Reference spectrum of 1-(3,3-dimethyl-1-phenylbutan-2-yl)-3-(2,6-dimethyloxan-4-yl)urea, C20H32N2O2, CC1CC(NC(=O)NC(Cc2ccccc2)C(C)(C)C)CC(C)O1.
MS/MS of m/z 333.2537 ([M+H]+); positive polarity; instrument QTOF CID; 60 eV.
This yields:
major (above 30% of base peak): m/z 105.070 [C8H9+]; 91.054 [C7H7+]; 69.070 [C5H9+]
moderate (5-30%): m/z 103.054 [C8H7+]; 79.054 [C6H7+]; 77.038 [C6H5+]; 67.055 [C5H7+]
minor (below 5%): m/z 65.038 [C5H5+]
CCS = 180.1
